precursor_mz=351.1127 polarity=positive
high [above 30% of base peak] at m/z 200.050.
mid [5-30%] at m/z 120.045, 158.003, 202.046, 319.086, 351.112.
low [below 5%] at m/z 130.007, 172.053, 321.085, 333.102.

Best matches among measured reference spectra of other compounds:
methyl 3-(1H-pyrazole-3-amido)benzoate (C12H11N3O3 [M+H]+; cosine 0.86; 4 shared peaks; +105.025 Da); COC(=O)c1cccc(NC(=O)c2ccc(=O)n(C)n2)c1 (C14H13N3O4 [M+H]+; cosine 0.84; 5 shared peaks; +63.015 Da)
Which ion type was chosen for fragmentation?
[M+H]+
What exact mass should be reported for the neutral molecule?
350.1049
Provide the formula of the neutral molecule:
C15H18N4O4S
Annotated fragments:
319.086 C14H15N4O3S+, 158.003 C4H4N3O2S+, 120.045 C7H6NO+
Putative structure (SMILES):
CCCn1c(O)nnc1SCC(=O)Nc1ccc(C(=O)OC)cc1
Instrument:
Bruker timsTOF Pro 2
Collision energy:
20 eV
Collision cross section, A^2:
189.0
